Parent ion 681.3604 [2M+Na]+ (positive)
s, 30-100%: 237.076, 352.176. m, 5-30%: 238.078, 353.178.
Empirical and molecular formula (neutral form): C17H23N5O2. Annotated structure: Cc1ccnc(-n2nc(C)cc2NC(=O)N2CC(C)CC(O)C2)c1. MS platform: Bruker timsTOF Pro 2. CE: 40 eV. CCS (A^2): 244.7.
